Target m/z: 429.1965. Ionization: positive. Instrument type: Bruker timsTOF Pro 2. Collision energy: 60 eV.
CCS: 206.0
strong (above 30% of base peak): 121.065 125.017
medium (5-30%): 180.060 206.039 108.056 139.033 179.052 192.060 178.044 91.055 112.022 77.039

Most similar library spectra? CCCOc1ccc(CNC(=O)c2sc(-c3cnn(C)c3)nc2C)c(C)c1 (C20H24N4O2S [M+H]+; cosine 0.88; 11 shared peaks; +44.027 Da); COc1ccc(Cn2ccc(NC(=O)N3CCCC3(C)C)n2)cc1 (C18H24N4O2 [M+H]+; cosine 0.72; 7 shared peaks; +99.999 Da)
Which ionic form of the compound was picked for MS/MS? [M+H]+
Candidate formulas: C20H33N2O4PS (-1.5 ppm), C16H27F3N4O6 (+2.2 ppm), C22H28N4O3S (+2.4 ppm), C20H30F2N4S2 (+2.9 ppm), C23H29N2O4P (+6.4 ppm); 145 CHNOPSFCl formulas within 10 ppm
Best-fit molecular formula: C22H28N4O3S
Precursor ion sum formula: C22H29N4O3S+
Peak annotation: 206.039 C9H8N3OS+, 180.060 C8H10N3S+, 178.044 C8H8N3S+, 121.065 C8H9O+, 91.055 C7H7+
Determine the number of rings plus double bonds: 11
Best-matching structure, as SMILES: C(O)C(C(C)C)N(Cc1ccc(OC)cc1)C(=O)c1sc(-c2cnn(C)c2)nc1C
